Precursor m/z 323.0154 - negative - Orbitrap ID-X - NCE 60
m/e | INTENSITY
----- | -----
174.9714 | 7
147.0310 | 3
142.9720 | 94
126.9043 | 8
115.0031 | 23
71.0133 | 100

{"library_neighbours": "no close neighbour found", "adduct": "[M-H]-", "neutral_mass": "324.0223", "candidate_formulas": "C8H4F4N6O4 (-1.0 ppm), C15H13ClO4S (+1.1 ppm), C14H13O5PS (+1.7 ppm), C9H14ClN4O3PS (+4.3 ppm), C9H9FN2O10 (-4.5 ppm); 49 CHNOPSFCl formulas within 5 ppm", "formula": "C15H13ClO4S", "precursor_ion": "C15H12ClO4S-", "fragments": "71.0133 C3H3O2-", "smiles": "O=C1OC2C3CC(C2Sc2ccc(Cl)cc2)C(C(=O)O)C13"}
